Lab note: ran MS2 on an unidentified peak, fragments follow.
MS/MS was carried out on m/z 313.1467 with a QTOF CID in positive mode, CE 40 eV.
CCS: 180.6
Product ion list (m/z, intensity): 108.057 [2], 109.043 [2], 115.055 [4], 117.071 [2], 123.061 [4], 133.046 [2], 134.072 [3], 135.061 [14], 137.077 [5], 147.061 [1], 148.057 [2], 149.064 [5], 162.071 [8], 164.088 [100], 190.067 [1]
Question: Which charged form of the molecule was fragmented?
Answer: [M+H]+
Question: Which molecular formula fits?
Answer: C17H17FN4O
Question: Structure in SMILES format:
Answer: Cn1cc(-c2cc(CN3CCc4ccc(F)cc4C3)on2)cn1
Question: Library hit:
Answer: 7-fluoro-2-{[3-(1-methyl-1H-pyrazol-4-yl)-1,2-oxazol-5-yl]methyl}-1,2,3,4-tetrahydroisoquinoline
